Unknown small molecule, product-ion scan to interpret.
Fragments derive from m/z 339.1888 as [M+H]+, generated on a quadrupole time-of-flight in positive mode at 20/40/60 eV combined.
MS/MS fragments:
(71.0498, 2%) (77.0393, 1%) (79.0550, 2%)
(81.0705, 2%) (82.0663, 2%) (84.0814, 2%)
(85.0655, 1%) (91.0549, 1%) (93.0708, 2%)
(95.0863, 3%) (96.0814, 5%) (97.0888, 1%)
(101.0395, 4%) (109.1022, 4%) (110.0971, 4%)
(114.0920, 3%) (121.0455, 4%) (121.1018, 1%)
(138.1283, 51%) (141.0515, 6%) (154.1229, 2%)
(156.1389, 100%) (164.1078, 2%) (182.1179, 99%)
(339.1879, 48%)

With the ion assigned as [M+H]+, the free molecule has mass 339.1888 - 1.0073 = 338.1815.
Formula: C18H24F2N2O2, +2.8 ppm, RDBE 7 (one of 34 candidates at 10 ppm).
What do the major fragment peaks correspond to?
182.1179 C10H16NO2+, loss of C8H9F2N
156.1389 C9H18NO+, loss of C9H7F2NO
141.0515 C8H7F2+, loss of C10H18N2O2
138.1283 C9H16N+, loss of C9H9F2NO2
96.0814 C6H10N+, loss of C12H15F2NO2
Structural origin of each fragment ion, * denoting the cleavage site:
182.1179 *C(=O)N1CCC(C2CCCO2)CC1
156.1389 *N1CCC(C2CCCO2)CC1
141.0515 *CCc1cc(F)ccc1F
Output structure O=C(NCCc1cc(F)ccc1F)N1CCC(C2CCCO2)CC1, formula C18H24F2N2O2.
Similar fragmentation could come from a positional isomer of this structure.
